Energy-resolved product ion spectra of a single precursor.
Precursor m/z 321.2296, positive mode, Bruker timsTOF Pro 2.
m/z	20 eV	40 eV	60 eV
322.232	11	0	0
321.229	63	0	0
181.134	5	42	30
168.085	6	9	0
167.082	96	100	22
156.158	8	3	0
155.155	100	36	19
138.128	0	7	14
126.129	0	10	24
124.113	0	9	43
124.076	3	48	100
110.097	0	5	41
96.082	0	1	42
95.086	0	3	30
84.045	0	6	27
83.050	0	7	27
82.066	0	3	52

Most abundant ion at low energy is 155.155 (C9H19N2+); at high energy it is 124.076 (C7H10NO+).
Question: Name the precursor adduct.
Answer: [M+H]+
Question: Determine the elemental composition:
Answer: C17H28N4O2
Question: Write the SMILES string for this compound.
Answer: C1CC2(CCCN(C)C2)CN1C(=O)NCCc1nc(C)oc1C
